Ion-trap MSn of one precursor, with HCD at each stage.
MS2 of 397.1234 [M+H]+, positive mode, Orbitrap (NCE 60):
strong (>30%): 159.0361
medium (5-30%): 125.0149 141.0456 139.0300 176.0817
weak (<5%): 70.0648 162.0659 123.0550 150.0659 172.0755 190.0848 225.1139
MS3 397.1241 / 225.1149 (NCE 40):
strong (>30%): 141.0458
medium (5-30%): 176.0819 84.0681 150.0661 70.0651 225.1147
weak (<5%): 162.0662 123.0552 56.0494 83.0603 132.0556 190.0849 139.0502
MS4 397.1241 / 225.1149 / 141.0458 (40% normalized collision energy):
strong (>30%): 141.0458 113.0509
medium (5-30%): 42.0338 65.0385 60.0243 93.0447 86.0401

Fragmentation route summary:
C18H20ClF2N4O2+, minus C8H6ClFO gives C10H14FN4O+, minus C4H8N2 gives C6H6FN2O+
1. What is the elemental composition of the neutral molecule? C18H19ClF2N4O2
2. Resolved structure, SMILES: Cn1cc(C(=O)N2CCN(C(=O)Cc3ccc(Cl)cc3)CC2)c(C(F)F)n1
